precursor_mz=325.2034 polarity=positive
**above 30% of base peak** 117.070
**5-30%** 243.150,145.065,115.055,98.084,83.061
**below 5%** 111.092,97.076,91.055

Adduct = [M+H]+
Formula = C19H24N4O
Precursor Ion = C19H25N4O+
Fragments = 243.150 C15H19N2O+, 145.065 C10H9O+, 117.070 C9H9+, 115.055 C9H7+, 98.084 C5H10N2+, 97.076 C5H9N2+, 83.061 C4H7N2+
Smiles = CN1CCN(C(=O)C2(c3ccccc3)CC2)CC1c1nccn1C
Name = 1-methyl-2-(1-methyl-1H-imidazol-2-yl)-4-(1-phenylcyclopropanecarbonyl)piperazine
Instrument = Bruker timsTOF Pro 2
Collision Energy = 40 eV
Ccs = 174.5
